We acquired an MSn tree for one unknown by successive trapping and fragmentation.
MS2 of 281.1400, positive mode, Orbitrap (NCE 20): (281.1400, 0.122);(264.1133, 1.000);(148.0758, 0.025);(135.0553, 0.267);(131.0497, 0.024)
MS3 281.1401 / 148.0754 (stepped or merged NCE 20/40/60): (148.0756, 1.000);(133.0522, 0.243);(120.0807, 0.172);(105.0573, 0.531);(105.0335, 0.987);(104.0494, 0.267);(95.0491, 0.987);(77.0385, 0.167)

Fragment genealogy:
C16H17N4O+, minus C7H7N3 gives C9H10NO+
1. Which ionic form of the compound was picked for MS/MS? [M+H]+
2. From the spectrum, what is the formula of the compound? C16H16N4O
3. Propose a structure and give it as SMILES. CC(N)c1ccc(C(=O)Nc2ccnc3[nH]ccc23)cc1
